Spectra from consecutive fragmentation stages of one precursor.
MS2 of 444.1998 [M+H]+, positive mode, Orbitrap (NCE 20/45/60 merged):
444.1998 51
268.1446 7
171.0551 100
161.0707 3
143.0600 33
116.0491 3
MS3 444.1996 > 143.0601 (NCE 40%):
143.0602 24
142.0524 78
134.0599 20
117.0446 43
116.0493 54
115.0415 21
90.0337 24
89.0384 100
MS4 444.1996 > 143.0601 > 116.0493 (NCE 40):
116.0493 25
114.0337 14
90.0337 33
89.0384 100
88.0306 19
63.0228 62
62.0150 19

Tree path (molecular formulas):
C23H25F3N5O+ -(C14H18F3N3O)-> C9H7N2+ -(CHN)-> C8H6N+
{"formula": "C23H24F3N5O", "smiles": "CN(CC1CCN(C(=O)c2cccc(-n3cccn3)c2)CC1)c1cc(C(F)(F)F)ccn1"}
